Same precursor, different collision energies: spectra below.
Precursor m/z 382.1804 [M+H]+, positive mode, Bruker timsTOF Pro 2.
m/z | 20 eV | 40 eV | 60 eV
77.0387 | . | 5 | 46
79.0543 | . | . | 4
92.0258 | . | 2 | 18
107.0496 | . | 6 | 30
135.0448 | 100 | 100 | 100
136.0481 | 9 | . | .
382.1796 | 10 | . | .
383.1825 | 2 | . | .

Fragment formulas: 135.0448 C8H7O2+, 107.0496 C7H7O+, 77.0387 C6H5+
Formula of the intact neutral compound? C18H27N3O4S
Can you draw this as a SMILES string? COc1ccc(C(=O)N2CCN(S(=O)(=O)N3CCC(C)CC3)CC2)cc1
